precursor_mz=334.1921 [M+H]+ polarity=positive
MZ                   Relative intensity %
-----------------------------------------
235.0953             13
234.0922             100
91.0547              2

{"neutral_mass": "333.1841", "formula": "C21H23N3O", "fragments": "234.0922 C16H12NO+", "smiles": "C1(C)CN(C(=O)c2cn(Cc3ccccc3)c3ccccc23)CCN1", "instrument": "Bruker timsTOF Pro 2", "collision_energy": "20 eV", "ccs": "182.4"}
